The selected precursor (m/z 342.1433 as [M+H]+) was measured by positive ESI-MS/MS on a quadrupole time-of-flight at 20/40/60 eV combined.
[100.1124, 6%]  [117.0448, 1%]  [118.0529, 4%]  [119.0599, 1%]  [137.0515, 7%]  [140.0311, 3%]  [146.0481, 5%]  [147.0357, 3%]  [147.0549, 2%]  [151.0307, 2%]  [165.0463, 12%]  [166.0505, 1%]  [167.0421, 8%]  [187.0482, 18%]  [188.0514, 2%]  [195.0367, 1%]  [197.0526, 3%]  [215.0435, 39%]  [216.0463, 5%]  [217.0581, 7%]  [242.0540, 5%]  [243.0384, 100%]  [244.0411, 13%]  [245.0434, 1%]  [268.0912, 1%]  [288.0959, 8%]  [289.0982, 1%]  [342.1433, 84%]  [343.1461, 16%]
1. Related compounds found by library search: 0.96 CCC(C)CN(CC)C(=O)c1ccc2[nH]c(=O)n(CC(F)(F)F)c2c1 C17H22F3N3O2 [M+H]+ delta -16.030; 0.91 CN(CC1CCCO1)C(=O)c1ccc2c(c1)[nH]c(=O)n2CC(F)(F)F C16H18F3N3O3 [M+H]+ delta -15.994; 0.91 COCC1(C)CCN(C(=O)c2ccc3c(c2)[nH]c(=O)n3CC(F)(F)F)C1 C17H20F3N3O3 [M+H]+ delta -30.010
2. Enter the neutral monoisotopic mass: 341.1351
3. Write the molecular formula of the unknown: C16H18F3N3O2
4. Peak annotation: 243.0384 C10H6F3N2O2+; 215.0435 C9H6F3N2O+; 187.0482 C8H6F3N2+
5. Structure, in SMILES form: CCN(CC1CC1)C(=O)c1ccc2[nH]c(=O)n(CC(F)(F)F)c2c1
